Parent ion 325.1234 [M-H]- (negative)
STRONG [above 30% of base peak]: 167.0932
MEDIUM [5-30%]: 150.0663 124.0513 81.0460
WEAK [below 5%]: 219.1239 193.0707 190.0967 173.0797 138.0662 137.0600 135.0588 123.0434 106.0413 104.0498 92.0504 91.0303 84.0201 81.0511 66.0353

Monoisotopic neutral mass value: 326.1303
Best-fit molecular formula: C13H16F2N6O2
Determine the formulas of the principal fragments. 167.0932 C7H11N4O-, 150.0663 C7H8N3O-, 124.0513 C5H6N3O-, 106.0413 C5H4N3-, 91.0303 C5H3N2-, 81.0460 C4H5N2-
Translate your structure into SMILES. Cc1cc(C(=O)N2CCCCC2c2nc(=O)[nH][nH]2)nn1C(F)F
Instrument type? Bruker timsTOF Pro 2
CE: 60 eV
Collision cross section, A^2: 178.4
